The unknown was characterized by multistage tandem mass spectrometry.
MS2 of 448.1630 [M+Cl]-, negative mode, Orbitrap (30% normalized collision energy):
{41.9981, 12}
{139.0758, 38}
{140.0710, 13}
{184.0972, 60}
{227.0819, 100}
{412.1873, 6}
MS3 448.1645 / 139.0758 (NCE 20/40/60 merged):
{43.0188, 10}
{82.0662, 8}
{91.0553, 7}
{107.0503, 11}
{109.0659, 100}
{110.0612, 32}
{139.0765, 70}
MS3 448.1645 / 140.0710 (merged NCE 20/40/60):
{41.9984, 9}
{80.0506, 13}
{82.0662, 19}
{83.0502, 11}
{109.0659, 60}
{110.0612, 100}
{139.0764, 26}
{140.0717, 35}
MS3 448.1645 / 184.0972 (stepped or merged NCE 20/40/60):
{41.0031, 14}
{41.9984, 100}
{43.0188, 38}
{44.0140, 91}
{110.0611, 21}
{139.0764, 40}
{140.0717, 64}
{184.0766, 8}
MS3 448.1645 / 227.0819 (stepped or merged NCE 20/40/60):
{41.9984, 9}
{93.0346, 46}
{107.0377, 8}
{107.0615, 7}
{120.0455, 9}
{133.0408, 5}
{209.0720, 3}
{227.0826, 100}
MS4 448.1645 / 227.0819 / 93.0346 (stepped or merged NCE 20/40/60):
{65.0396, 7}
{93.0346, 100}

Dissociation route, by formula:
C22H27ClN3O5-, minus C14H16ClN3O3 gives C8H11O2-
C22H27ClN3O5-, minus C15H17ClN2O3 gives C7H10NO2-
C22H27ClN3O5-, minus C13H13ClN2O2 gives C9H14NO3-
C22H27ClN3O5-, minus C9H16ClNO3 gives C13H11N2O2-, minus C7H6N2O gives C6H5O-
Question: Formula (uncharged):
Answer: C22H27N3O5
Question: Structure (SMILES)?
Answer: NC(=O)c1ccccc1Oc1ccc(NC(=O)NC(CCO)C2CCOCC2)cc1
